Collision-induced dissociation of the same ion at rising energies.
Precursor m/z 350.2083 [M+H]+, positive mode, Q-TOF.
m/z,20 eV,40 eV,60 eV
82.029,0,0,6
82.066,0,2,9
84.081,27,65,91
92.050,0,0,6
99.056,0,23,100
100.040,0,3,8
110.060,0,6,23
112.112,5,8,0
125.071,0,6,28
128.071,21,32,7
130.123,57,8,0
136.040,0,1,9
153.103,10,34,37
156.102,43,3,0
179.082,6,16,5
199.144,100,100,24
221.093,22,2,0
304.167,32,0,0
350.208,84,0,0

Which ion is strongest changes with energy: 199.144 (C10H19N2O2+) at the low end, 99.056 (C4H7N2O+) at the high end.
Q: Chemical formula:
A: C18H27N3O4
Q: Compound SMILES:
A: CCOC1CCN(C(=O)NCCOc2cccc(NC(C)=O)c2)CC1
Q: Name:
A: N-[2-(3-acetamidophenoxy)ethyl]-4-ethoxypiperidine-1-carboxamide
